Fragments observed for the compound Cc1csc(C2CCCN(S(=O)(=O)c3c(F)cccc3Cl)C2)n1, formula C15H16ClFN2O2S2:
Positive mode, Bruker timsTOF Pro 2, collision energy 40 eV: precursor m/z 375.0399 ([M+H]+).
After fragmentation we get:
peak | m/z | intensità % | assegnazione
1 | 68.050 | 4 | C4H6N+
2 | 82.066 | 7 | C5H8N+
3 | 83.073 | 16 | C5H9N+
4 | 100.022 | 26 | C4H6NS+
5 | 112.022 | 4 | C5H6NS+
6 | 113.030 | 7 | 
7 | 126.037 | 100 | C6H8NS+
8 | 138.037 | 4 | C7H8NS+
9 | 139.045 | 15 | 
10 | 144.985 | 4 | 
11 | 151.045 | 4 | 
12 | 152.053 | 49 | C8H10NS+
13 | 154.063 | 5 | 
14 | 166.069 | 16 | C9H12NS+
15 | 181.080 | 22 | C9H13N2S+
16 | 192.952 | 24 | 
17 | 245.042 | 6 | C9H13N2O2S2+
18 | 262.010 | 11 | C10H10ClFNO2S+
19 | 276.025 | 4 | C11H12ClFNO2S+
20 | 375.040 | 26 | C15H17ClFN2O2S2+
Collision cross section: 173.6
